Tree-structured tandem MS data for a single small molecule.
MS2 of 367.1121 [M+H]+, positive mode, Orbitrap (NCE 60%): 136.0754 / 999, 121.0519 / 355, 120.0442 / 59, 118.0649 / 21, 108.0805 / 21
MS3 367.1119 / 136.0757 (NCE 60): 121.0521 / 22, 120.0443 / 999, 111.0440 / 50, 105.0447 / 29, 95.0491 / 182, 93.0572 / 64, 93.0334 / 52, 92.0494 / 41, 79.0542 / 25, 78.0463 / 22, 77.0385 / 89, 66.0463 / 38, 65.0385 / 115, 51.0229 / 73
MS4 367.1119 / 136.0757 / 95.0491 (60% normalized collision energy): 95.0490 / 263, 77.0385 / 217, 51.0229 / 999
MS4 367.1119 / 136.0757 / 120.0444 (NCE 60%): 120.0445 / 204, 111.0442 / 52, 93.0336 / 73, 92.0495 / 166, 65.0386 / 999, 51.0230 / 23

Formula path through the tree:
C17H20FN2O4S+, minus C9H10FNO3S gives C8H10NO+, minus C2H3N gives C6H7O+
C17H20FN2O4S+, minus C9H10FNO3S gives C8H10NO+, minus CH4 gives C7H6NO+
- Chemical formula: C17H19FN2O4S
- Translate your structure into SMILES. CCNC(=O)CN(c1ccccc1OC)S(=O)(=O)c1ccc(F)cc1
